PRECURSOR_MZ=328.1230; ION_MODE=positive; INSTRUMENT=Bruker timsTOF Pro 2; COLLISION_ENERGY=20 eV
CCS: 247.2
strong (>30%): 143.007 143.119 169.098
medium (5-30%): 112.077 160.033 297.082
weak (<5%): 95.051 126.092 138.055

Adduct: [M+H]+
Candidate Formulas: C15H19ClFN3O2 (+2.3 ppm), C13H18FN5O2S (-2.4 ppm), C18H18ClN3O (+5.8 ppm), C10H19ClF5N3O (+6.2 ppm), C12H23ClFN3O2S (-8.0 ppm); 48 CHNOPSFCl formulas within 10 ppm
Formula: C15H19ClFN3O2
Fragments: 297.082 C14H15ClFN2O2+, 169.098 C8H13N2O2+, 160.033 C7H8ClFN+, 143.119 C7H15N2O+, 143.007 C7H5ClF+, 138.055 C7H8NO2+, 112.077 C6H10NO+
Rdbe: 7
Smiles: CNC(=O)C1CCCC1NC(=O)NCc1ccc(Cl)cc1F
